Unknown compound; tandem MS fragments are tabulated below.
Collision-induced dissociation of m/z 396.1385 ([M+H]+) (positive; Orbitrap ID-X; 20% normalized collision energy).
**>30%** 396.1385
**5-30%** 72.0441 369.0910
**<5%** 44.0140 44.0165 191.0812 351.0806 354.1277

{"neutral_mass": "395.1315", "precursor_ion": "C18H23FN3O4S+", "fragments": "72.0441 C3H6NO+", "formula": "C18H22FN3O4S", "name": "2-[1-(2-FLUOROBENZENESULFONYL)PIPERIDIN-4-YL]-N,N,5-TRIMETHYL-1,3-OXAZOLE-4-CARBOXAMIDE", "smiles": "Cc1oc(C2CCN(S(=O)(=O)c3ccccc3F)CC2)nc1C(=O)N(C)C"}
